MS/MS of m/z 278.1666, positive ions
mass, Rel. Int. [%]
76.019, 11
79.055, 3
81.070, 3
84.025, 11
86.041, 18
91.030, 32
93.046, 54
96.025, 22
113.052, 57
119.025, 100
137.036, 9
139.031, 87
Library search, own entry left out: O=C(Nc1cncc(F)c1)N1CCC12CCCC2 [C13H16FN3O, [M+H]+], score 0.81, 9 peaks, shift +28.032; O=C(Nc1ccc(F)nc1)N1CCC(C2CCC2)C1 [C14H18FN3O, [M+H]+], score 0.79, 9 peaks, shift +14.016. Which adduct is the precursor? [M+H]+. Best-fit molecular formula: C15H20FN3O. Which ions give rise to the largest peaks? 139.031 C6H4FN2O+, 119.025 C6H3N2O+, 113.052 C5H6FN2+, 96.025 C5H3FN+. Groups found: urea, pyridine, aryl fluoride. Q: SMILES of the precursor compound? C1CC1C1CCCC(NC(=O)Nc2ccc(F)nc2)C1. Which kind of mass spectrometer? Bruker timsTOF Pro 2. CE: 60 eV. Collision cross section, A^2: 175.6.
